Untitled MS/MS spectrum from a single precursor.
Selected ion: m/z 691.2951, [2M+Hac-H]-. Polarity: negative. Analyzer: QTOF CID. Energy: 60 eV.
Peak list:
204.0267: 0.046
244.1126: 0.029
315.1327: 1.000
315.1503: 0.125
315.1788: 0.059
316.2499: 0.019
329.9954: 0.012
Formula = C15H19F3N2O2
Smiles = CN1CCC(CNC(=O)c2cc(O)ccc2C(F)(F)F)CC1
